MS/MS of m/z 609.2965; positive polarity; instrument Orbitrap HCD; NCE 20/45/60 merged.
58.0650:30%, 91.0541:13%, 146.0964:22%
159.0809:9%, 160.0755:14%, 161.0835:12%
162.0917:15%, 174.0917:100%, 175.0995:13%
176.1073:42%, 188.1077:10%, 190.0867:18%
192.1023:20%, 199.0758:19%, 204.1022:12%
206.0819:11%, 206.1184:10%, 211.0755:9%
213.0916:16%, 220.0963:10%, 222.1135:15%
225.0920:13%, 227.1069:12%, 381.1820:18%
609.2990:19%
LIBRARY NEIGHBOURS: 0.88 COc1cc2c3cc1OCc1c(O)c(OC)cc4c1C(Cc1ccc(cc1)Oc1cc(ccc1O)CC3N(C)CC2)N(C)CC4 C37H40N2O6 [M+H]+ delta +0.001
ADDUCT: [M+H]+
FORMULA: C37H40N2O6
SMILES: COc1cc2c3cc1Oc1c(OC)c(OC)cc4c1C(Cc1ccc(O)c(c1)Oc1ccc(cc1)CC3N(C)CC2)N(C)CC4
NAME: Berbamine
REPORTED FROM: Stephania cephalantha, Berberis vulgaris, Berberis integerrima, Berberis aquifolium, among others
